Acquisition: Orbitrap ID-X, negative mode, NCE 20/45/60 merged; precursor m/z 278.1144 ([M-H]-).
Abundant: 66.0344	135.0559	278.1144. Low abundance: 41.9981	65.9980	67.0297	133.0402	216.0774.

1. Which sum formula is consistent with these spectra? C13H17N3O4
2. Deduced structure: O=C(NCC1COCCO1)c1cc(=O)[nH]c(C2CC2)n1
